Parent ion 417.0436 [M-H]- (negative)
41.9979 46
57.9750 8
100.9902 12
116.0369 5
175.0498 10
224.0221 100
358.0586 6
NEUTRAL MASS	418.0503
CANDIDATE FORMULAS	C21H16F2O3S2 (0.0 ppm), C18H15ClN4O4S (+1.5 ppm), C15H13ClF2N4O6 (+4.1 ppm); 154 CHNOPSFCl formulas within 5 ppm
FORMULA	C18H15ClN4O4S
FRAGMENTS	41.9979 CNO-
DIAGNOSTIC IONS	41.9979 = cyanate
SMILES	COC(=O)c1ccc(NC(=S)NC(=O)c2ccc(Cn3cc(Cl)cn3)o2)cc1
NAME	methyl 4-{[({5-[(4-chloro-1H-pyrazol-1-yl)methyl]-2-furoyl}amino)carbothioyl]amino}benzoate
INSTRUMENT	Orbitrap ID-X
COLLISION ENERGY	merged NCE 15/20/60
